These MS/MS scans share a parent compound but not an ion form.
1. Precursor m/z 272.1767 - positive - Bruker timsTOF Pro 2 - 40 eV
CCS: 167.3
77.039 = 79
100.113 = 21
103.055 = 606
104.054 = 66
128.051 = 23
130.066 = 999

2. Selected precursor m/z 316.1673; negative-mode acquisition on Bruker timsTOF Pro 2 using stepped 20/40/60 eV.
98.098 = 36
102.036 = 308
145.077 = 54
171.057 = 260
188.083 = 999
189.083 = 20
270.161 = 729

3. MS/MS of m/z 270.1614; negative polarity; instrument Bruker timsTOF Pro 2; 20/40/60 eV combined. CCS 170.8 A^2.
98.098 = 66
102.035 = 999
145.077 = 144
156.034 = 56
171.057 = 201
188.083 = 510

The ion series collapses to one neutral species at 271.1694 from 272.1767 as [M+H]+, 271.1691 from 316.1673 as [M+HCOO]-, 271.1687 from 270.1614 as [M-H]-.
- What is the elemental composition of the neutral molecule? C16H21N3O
- Annotated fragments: from the [M+HCOO]- precursor, 270.161 C16H20N3O-, 188.083 C10H10N3O-, 171.057 C10H7N2O-, 145.077 C9H9N2-, 102.036 C7H4N-
- Identify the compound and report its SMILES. C=CCC(CC)NC(=O)NC(C)c1cccc(C#N)c1
